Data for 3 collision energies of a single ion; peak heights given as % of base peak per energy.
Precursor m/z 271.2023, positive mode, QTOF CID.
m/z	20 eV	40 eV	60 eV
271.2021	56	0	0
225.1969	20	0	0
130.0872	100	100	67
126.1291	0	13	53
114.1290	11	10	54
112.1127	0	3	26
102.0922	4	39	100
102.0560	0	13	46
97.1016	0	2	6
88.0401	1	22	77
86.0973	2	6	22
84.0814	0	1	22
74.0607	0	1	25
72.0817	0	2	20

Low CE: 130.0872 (C6H12NO2+) most intense. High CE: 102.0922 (C5H12NO+) most intense.
{"adduct": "[M+H]+", "fragments": "225.1969 C13H25N2O+; 130.0872 C6H12NO2+; 126.1291 C8H16N+; 114.1290 C7H16N+; 112.1127 C7H14N+; 102.0922 C5H12NO+; 102.0560 C4H8NO2+; 88.0401 C3H6NO2+", "formula": "C14H26N2O3", "smiles": "CCCN(CC(=O)O)CC(=O)N1CC(C)CC(C)C1"}
